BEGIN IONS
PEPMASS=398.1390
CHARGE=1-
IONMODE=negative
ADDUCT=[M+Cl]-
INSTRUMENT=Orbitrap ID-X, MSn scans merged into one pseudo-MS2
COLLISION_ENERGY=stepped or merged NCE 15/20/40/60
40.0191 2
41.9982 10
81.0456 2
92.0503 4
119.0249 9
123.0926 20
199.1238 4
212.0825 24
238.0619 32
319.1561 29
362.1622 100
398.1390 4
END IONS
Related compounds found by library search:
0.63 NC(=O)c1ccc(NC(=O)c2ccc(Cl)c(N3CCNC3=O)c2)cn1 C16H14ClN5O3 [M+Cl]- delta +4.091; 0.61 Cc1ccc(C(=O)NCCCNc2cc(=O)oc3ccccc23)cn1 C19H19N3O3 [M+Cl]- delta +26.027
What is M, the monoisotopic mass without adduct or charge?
363.1695
Formula:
C20H21N5O2
Parent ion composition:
C20H21ClN5O2-
Deduced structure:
CC(C)(C)c1cc(C(=O)Nc2cccc(C(=O)Nc3ccncc3)c2)n[nH]1
